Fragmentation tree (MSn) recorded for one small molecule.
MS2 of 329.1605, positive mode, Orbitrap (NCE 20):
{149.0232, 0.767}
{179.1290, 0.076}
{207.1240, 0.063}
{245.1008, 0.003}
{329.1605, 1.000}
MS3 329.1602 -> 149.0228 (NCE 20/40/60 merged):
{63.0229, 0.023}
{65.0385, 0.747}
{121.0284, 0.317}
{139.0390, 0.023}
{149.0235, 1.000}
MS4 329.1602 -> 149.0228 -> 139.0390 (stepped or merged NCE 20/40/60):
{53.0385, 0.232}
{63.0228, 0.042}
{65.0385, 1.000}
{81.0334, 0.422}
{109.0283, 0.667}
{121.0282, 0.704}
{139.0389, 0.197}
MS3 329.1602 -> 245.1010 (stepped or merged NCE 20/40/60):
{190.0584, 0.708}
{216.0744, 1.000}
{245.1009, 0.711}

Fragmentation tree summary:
C17H21N4O3+ -(C9H16N4)-> C8H5O3+
{"adduct": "[M+H]+", "formula": "C17H20N4O3", "smiles": "CCn1cnnc1C1CCN(C(=O)c2ccc3c(c2)OCO3)CC1"}
